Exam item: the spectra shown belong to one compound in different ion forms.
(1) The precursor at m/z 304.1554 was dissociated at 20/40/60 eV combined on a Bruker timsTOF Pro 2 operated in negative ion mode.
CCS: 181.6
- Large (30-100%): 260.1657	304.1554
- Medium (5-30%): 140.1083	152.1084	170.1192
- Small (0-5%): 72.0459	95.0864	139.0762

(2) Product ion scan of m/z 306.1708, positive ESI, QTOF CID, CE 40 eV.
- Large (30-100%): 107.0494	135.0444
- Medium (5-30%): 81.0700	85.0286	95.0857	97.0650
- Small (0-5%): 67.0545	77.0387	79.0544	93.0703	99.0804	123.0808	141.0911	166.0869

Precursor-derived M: 305.1627 from 304.1554 as [M-H]-, 305.1635 from 306.1708 as [M+H]+.
1. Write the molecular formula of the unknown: C17H23NO4
2. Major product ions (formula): from the [M-H]- precursor, 260.1657 C16H22NO2-, 170.1192 C9H16NO2-, 152.1084 C9H14NO-, 140.1083 C8H14NO-, 139.0762 C8H11O2-
3. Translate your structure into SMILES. CN(Cc1ccc(C(=O)O)cc1)C(=O)CCC1CCCCO1
